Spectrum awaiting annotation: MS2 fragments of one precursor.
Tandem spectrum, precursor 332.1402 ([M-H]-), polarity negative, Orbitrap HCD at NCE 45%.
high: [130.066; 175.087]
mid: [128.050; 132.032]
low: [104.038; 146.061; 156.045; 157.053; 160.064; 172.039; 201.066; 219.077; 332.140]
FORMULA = C20H19N3O2
SMILES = c1cccc2[nH]cc(CC(=O)Nc3ccc4oc(C(C)C)nc4c3)c12
